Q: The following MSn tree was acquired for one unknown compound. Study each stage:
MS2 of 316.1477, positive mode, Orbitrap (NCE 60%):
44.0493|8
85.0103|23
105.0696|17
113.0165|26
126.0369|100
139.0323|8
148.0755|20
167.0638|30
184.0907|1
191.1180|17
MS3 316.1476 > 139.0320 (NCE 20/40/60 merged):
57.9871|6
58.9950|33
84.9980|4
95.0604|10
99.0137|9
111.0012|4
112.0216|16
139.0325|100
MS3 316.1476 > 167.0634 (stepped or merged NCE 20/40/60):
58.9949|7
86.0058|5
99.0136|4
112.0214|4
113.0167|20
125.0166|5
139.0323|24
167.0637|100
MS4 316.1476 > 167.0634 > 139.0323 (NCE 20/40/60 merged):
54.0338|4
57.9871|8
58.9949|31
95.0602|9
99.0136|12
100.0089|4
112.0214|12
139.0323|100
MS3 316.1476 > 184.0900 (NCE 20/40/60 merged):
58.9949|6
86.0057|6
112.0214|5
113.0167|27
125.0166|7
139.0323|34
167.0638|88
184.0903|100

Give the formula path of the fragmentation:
C17H22N3OS+ -(C11H15NO)-> C6H7N2S+
C17H22N3OS+ -(C9H11NO)-> C8H11N2S+ -(C2H4)-> C6H7N2S+
How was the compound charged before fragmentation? [M+H]+. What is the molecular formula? C17H21N3OS. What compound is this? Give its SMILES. Cc1nc(C)c(CN2CC3CC(C2)c2cccc(=O)n2C3)s1.
